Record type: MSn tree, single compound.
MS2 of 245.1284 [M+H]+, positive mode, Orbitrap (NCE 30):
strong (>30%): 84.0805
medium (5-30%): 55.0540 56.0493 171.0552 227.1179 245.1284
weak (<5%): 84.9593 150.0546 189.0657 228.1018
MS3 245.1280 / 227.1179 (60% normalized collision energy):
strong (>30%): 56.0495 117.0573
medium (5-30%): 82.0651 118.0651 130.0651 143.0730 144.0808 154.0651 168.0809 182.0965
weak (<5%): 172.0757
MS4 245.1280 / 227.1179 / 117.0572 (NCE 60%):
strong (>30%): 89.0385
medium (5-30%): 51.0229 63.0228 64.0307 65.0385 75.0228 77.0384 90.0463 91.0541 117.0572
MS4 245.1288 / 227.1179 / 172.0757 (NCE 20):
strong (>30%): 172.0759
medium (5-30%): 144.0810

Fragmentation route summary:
C14H17N2O2+, minus H2O gives C14H15N2O+, minus C6H8NO gives C8H7N+
C14H17N2O2+, minus H2O gives C14H15N2O+, minus C3H5N gives C11H10NO+
Elemental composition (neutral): C14H16N2O2. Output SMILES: O=C(O)c1ccc2[nH]cc(C3CCNCC3)c2c1.
